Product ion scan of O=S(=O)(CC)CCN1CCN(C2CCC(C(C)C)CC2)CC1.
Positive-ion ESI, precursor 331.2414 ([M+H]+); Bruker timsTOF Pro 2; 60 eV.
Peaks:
69.070 : 11 = C5H9+ | 70.066 : 27 = C4H8N+ | 83.061 : 4 = C4H7N2+ | 83.086 : 8 = C6H11+ | 84.069 : 15 = C4H8N2+ | 84.081 : 10 = C5H10N+ | 85.076 : 19 = C4H9N2+ | 86.084 : 9 = C4H10N2+
87.092 : 4 = C4H11N2+ | 99.092 : 100 = C5H11N2+ | 113.108 : 14 = C6H13N2+ | 125.108 : 3 = C7H13N2+ | 164.075 : 5 = C6H14NO2S+ | 207.117 : 5
Ion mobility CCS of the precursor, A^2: 176.3
